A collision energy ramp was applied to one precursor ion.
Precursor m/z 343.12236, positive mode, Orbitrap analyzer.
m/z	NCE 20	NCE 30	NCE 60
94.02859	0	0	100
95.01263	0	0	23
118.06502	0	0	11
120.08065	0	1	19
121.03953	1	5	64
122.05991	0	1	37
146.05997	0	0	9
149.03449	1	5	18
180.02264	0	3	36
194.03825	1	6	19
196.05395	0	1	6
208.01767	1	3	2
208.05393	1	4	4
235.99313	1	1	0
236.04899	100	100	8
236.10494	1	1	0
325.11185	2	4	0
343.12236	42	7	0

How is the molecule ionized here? [M+H]+. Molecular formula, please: C17H18N4O2S. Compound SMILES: CCn1c(SCC(=O)Nc2ccccc2C)nnc1-c1ccco1. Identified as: 2-{[4-ethyl-5-(2-furyl)-4H-1,2,4-triazol-3-yl]sulfanyl}-N-(2-methylphenyl)acetamide.
